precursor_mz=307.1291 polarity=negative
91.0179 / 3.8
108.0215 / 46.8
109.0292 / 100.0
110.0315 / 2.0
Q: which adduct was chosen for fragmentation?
[M-H]-
Q: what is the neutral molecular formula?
C15H20N2O5
Precursor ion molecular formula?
C15H19N2O5-
Major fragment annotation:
109.0292 C6H5O2-; 108.0215 C6H4O2-; 91.0179 C6H3O-
Which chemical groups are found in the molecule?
carboxylic acid; amide; tertiary amine; benzene ring
Structure, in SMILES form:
CN(C)CCN(CC(=O)O)C(=O)C1COc2ccccc2O1
Which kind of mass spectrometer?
Bruker timsTOF Pro 2
Collision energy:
60 eV
Collision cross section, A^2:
188.9
